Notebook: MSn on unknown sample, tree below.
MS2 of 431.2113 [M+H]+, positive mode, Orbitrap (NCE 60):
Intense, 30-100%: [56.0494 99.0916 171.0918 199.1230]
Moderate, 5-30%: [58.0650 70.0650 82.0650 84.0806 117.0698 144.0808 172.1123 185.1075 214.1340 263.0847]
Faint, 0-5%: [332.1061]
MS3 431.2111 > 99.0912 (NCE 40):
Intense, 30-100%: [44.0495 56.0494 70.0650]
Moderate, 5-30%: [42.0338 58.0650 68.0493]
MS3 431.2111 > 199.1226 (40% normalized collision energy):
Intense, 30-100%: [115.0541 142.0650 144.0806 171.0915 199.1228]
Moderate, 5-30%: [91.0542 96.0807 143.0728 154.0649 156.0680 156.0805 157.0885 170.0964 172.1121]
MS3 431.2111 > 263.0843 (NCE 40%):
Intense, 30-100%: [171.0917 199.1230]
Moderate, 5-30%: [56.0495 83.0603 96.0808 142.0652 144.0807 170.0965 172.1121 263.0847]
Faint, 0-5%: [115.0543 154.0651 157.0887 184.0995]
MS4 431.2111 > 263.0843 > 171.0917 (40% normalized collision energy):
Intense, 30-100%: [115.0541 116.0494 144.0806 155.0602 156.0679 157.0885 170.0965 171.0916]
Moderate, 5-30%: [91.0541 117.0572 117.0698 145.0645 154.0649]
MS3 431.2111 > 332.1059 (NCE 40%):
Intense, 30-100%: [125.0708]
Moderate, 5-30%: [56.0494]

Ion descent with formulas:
C22H31N4O3S+ -(C17H20N2O3S)-> C5H11N2+
C22H31N4O3S+ -(C9H16N2O)-> C13H15N2O2S+ -(C2H4O2S)-> C11H11N2+
C22H31N4O3S+ -(C6H13N)-> C16H18N3O3S+
Best-fit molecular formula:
C22H30N4O3S
Predicted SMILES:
CC1=C(c2ccccc2)S(=O)(=O)N=C1N1CCCN(C(=O)NC2CCCCC2)CC1
What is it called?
N-CYCLOHEXYL-4-(4-METHYL-1,1-DIOXIDO-5-PHENYL-3-ISOTHIAZOLYL)-1,4-DIAZEPANE-1-CARBOXAMIDE
